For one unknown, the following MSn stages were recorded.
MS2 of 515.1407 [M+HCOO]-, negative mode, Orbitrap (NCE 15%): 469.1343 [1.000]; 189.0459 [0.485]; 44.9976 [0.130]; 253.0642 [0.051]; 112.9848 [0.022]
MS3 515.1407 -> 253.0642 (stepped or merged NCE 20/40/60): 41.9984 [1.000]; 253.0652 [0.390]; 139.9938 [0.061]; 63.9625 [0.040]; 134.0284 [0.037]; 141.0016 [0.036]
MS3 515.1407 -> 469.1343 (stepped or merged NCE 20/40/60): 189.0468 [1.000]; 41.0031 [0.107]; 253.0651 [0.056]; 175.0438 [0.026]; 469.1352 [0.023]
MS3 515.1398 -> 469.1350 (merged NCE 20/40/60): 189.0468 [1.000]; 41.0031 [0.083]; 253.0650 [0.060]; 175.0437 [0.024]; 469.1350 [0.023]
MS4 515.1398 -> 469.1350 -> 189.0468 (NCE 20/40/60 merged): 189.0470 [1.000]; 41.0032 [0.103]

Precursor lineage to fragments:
C24H24FN4O6S- -(C13H11FN2O3)-> C11H13N2O3S-
C24H24FN4O6S- -(CH2O2)-> C23H22FN4O4S- -(C13H16N2O3S)-> C10H6FN2O-
Write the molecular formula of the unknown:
C23H23FN4O4S
Please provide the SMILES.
O=C(NCCn1nc(-c2ccc(F)cc2)ccc1=O)c1ccc(S(=O)(=O)N2CCCC2)cc1
